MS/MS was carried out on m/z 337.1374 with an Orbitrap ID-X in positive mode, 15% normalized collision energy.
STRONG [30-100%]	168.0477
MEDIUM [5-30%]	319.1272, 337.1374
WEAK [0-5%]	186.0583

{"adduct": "[M+H]+", "candidate_formulas": "C15H23F2O4P (-0.2 ppm), C17H21FN2O2S (-1.9 ppm), C13H24ClF3O4 (-4.2 ppm), C8H20F3N6O3P (+4.4 ppm); 32 CHNOPSFCl formulas within 5 ppm", "formula": "C17H21FN2O2S", "precursor_ion": "C17H22FN2O2S+", "neutral_losses": "H2O (water) to 319.1272", "smiles": "CC(O)(CNCc1cnc(C2CCCO2)s1)c1ccc(F)cc1"}
